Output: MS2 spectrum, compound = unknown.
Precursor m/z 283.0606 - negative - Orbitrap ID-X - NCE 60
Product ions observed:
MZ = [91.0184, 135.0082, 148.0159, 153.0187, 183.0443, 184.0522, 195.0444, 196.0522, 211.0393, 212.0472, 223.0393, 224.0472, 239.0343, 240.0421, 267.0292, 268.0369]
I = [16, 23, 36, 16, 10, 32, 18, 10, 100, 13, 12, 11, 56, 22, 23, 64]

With [M-H]- as the ion type, we get M = 283.0606 + 1.0073 = 284.0679.
Formula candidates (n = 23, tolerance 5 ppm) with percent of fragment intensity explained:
C14H14F2O2S -1.3 ppm, 96%
C16H12O5 -2.1 ppm, 100%
C7H14FN4O5P -2.5 ppm, 95%
C16H12O5 was retained as the molecular formula: -2.1 ppm, RDBE 11, best fragment agreement.
My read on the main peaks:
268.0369 C15H8O5-, loss of a methyl radical (CH3)
267.0292 C15H7O5-, loss of CH4
240.0421 C14H8O4-, loss of C2H3O
239.0343 C14H7O4-, loss of C2H4O
224.0472 C14H8O3-, loss of C2H3O2
223.0393 C14H7O3-, loss of C2H4O2
91.0184 C6H3O-, loss of C10H8O4
For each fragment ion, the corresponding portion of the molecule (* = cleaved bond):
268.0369 *Oc1cc(-c2coc3cc(O)ccc3c2=O)ccc1O
267.0292 *Oc1cc(-c2coc3cc(O)ccc3c2=O)ccc1O
91.0184 *c1ccc(O)c(*)c1
The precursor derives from 3'-Methoxydaidzein (C16H12O5), SMILES COc1cc(-c2coc3cc(O)ccc3c2=O)ccc1O.
How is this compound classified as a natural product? Shikimates and Phenylpropanoids > Isoflavonoids
